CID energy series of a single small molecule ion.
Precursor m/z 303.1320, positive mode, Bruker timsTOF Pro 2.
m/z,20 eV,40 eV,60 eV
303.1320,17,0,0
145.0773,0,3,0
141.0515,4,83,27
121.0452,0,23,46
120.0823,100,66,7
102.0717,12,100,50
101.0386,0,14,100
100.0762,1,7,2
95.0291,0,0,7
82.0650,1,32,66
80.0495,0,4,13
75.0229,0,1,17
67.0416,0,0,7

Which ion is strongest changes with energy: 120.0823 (C5H11FNO+) at the low end, 101.0386 (C8H5+) at the high end.
{"adduct": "[M+H]+", "formula": "C14H17F3N2O2", "smiles": "CC(NC(=O)N1CC(F)CC1CO)c1ccc(F)cc1F", "name": "N-[(1R)-1-(2,4-difluorophenyl)ethyl]-4-fluoro-2-(hydroxymethyl)pyrrolidine-1-carboxamide"}
